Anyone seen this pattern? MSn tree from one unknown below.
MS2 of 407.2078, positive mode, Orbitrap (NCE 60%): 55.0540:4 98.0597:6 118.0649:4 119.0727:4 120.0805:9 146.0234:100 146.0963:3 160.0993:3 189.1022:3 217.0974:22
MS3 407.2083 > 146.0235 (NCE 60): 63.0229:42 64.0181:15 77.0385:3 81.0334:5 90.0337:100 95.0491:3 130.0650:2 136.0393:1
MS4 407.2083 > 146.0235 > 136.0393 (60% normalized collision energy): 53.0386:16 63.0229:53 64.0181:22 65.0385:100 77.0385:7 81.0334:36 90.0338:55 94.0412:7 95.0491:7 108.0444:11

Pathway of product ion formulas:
C23H27N4O3+ -(C15H23N3O)-> C8H4NO2+
1. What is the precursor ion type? [M+H]+
2. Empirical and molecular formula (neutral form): C23H26N4O3
3. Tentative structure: O=C(Nc1ccc(C(=O)N2CCCC2)cc1)C(=O)N1CCN(c2ccccc2)CC1
